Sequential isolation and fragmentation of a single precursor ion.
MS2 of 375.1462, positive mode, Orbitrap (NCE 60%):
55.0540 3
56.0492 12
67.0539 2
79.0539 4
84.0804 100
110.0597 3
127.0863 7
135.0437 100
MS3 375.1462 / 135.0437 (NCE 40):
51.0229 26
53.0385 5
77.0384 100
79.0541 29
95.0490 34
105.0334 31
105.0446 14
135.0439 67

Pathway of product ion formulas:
C18H20FN4O4+, minus C10H13FN4O2 gives C8H7O2+
1. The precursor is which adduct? [M+H]+
2. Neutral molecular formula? C18H19FN4O4
3. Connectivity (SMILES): O=C(NCc1ccc2c(c1)OCO2)N1CCCC(Oc2ncc(F)cn2)C1
